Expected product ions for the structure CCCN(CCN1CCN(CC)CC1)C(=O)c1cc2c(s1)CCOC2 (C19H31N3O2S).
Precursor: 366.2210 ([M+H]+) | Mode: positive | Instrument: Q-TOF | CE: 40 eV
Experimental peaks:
peak  Mass  intensity  ion
1  252.1059  100  C13H18NO2S+
2  222.0952  37  C12H16NOS+
3  210.0588  13  C10H12NO2S+
4  180.0482  10  C9H10NOS+
5  254.1036  6
6  167.0165  5  C8H7O2S+
7  224.0927  2
8  137.0056  2  C7H5OS+
CCS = 195.0
